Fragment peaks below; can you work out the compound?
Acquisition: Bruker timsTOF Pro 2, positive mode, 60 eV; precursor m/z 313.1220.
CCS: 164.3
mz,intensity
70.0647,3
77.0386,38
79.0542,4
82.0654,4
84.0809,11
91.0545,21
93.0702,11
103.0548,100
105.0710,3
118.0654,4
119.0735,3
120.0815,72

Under [M+H]+, neutral M equals 313.1220 - 1.0073 = 312.1147 Da.
Taking C14H20N2O4S from the 51 candidates at 10 ppm (+1.1 ppm error, RDBE 6).
The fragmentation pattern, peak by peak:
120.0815 C8H10N+, loss of C6H11NO4S; phenylalanine immonium
103.0548 C8H7+, loss of C6H14N2O4S
91.0545 C7H7+, loss of C7H14N2O4S; benzyl/tropylium
84.0809 C5H10N+, loss of C9H11NO4S
77.0386 C6H5+, loss of C8H16N2O4S; phenyl
Rough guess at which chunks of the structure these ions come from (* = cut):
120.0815 *NC(*)Cc1ccccc1
103.0548 *C(*)Cc1ccccc1
91.0545 *Cc1ccccc1
84.0809 *N1CCCC1C
Top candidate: (2R)-2-{[(2-methylpyrrolidin-1-yl)sulfonyl]amino}-3-phenylpropanoic acid, C14H20N2O4S, SMILES O=S(=O)(NC(Cc1ccccc1)C(=O)O)N1CCCC1C
